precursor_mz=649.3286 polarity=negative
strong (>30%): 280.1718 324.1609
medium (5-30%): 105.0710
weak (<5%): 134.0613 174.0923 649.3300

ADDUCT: [2M-H]-
FORMULA: C20H23NO3
FRAGMENTS: 324.1609 C20H22NO3-, 280.1718 C19H22NO-, 174.0923 C11H12NO-, 105.0710 C8H9-
SMILES: O=C(NC(C)(C)Cc1ccccc1C)c1cccc(CC(=O)O)c1
INSTRUMENT: Bruker timsTOF Pro 2
COLLISION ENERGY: 20/40/60 eV combined
CCS: 252.8
